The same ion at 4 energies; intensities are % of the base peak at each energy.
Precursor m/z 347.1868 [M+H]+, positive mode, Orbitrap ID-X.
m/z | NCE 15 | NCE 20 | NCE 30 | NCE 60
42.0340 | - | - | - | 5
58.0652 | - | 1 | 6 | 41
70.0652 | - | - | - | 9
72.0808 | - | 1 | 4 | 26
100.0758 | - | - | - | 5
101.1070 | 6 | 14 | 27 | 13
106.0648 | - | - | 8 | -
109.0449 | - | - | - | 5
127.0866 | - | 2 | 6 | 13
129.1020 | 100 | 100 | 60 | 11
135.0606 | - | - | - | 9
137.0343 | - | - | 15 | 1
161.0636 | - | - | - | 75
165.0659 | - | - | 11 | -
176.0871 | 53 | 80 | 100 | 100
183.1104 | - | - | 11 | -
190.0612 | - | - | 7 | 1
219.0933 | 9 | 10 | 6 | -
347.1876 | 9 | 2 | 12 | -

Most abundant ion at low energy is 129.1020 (C6H13N2O+); at high energy it is 176.0871 (C11H11FN+).
FRAGMENTS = 176.0871 C11H11FN+; 165.0659 C8H9N2O2+; 161.0636 C10H8FN+; 137.0343 C6H5N2O2+; 129.1020 C6H13N2O+; 127.0866 C6H11N2O+; 101.1070 C5H13N2+; 72.0808 C4H10N+
FORMULA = C18H23FN4O2
SMILES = CC1CN(C(=O)NCCc2cn(C)c3cc(F)ccc23)CC(=O)N1C
